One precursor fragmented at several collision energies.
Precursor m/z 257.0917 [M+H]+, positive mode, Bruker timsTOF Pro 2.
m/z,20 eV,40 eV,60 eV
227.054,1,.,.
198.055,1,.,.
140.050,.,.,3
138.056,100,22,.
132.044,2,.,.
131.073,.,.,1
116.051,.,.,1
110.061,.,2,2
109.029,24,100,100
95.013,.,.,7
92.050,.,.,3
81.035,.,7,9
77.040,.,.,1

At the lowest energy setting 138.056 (C7H8NO2+) is the base peak; at the highest, 109.029 (C6H5O2+) is.
Dominant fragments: 138.056 C7H8NO2+, 109.029 C6H5O2+
Candidate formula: C14H12N2O3
Annotated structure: CNC(=O)c1occc1COc1cccc(C#N)c1
